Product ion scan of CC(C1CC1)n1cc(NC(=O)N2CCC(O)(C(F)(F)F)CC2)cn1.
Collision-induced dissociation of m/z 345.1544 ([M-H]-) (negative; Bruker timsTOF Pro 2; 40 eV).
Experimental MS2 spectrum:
strong (>30%): 205.1096 [C10H13N4O-] 176.0831 [C9H10N3O-] 108.0204 [C4H2N3O-] 68.9960 [CF3-]
medium (5-30%): 98.0612 [C5H8NO-] 149.0716 [C8H9N2O-] 69.0343 [C4H5O-] 107.0125 [C4H2F3-]
weak (<5%): 193.1104 177.0904 206.1074
CCS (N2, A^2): 183.7
